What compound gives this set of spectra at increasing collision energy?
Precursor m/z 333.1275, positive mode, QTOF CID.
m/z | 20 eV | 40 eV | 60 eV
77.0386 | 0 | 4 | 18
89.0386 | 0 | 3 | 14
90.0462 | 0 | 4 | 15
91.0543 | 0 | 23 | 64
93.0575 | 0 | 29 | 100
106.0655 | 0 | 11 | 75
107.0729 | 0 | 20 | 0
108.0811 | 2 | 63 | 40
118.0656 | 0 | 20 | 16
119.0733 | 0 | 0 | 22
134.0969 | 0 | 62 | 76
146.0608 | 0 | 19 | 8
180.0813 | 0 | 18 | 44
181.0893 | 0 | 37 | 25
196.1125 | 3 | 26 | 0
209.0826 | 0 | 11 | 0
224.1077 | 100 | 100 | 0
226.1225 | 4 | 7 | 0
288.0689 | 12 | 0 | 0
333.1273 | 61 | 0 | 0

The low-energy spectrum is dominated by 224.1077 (C15H14NO+), the high-energy spectrum by 93.0575 (C6H7N+).
ADDUCT	[M+H]+
FORMULA	C17H20N2O3S
SMILES	CCNS(=O)(=O)c1ccc(CC(=O)Nc2ccccc2C)cc1
